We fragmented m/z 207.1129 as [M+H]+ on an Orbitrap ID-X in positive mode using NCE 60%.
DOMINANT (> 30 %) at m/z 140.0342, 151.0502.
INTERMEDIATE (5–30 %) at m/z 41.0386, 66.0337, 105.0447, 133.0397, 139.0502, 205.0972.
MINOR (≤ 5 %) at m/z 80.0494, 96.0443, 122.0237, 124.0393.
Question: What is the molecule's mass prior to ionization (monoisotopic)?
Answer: 206.1055
Question: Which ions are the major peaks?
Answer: 151.0502 C7H7N2O2+; 139.0502 C6H7N2O2+; 133.0397 C7H5N2O+; 124.0393 C6H6NO2+; 105.0447 C6H5N2+; 96.0443 C5H6NO+; 66.0337 C4H4N+; 41.0386 C3H5+
Question: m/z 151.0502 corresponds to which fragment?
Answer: C7H7N2O2+
Question: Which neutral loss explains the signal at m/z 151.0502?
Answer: C4H8
Question: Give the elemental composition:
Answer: C11H14N2O2
Question: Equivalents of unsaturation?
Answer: 6
Question: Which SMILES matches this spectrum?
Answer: CC1CCN(c2cc(C(=O)O)ccn2)C1
